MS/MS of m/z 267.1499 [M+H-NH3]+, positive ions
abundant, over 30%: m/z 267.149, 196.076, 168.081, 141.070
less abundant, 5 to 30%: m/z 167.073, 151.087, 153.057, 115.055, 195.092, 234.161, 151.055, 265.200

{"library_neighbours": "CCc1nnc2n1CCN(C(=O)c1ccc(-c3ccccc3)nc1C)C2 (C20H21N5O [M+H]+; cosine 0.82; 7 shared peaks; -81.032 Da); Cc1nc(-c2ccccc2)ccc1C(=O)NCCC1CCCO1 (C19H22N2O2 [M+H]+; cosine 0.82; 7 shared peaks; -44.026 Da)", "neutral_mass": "283.1685", "candidate_formulas": "C17H21N3O (+2.5 ppm), C9H25N5O3S (+4.8 ppm), C14H25N3OS (-9.4 ppm); 14 CHNOPSFCl formulas within 10 ppm", "formula": "C17H21N3O", "name": "N-(1-amino-2-methylpropan-2-yl)-2-methyl-6-phenylpyridine-3-carboxamide", "smiles": "Cc1nc(-c2ccccc2)ccc1C(=O)NC(C)(C)CN", "instrument": "Bruker timsTOF Pro 2", "collision_energy": "stepped 20/40/60 eV", "ccs": "166.8"}
